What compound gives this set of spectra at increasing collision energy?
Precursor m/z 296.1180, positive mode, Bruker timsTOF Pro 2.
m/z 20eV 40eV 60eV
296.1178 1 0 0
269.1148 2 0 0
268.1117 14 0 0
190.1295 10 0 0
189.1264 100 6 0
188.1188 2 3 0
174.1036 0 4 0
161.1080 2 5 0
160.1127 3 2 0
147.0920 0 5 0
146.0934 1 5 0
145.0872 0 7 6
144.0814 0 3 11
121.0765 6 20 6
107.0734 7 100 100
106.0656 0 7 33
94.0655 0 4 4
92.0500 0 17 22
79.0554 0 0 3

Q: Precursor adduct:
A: [M+H]+
Q: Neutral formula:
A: C12H17N5O2S
Q: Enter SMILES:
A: Cc1cccnc1Cn1nnc(C(C)(C)S(C)(=O)=O)n1
